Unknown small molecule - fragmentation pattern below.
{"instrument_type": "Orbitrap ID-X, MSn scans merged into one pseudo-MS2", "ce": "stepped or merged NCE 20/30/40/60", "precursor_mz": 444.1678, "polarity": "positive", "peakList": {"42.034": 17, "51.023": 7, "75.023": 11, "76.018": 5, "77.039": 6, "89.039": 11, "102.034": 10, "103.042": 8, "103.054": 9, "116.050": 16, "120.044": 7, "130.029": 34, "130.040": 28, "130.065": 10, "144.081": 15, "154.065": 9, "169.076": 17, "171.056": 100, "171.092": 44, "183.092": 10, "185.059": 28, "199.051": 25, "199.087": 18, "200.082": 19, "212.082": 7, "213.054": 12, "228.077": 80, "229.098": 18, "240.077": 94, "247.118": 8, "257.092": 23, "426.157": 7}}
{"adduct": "[M+H]+", "formula": "C24H21N5O4", "class": "Diazanaphthalenes / Benzodiazines", "smiles": "CC1NC2N(C1=O)c1ccccc1C21CC2C(=O)N(C)C(O1)c1nc3ccccc3c(=O)n12", "name": "Cottoquinazoline F", "reported_from": "Aspergillus fischeri"}
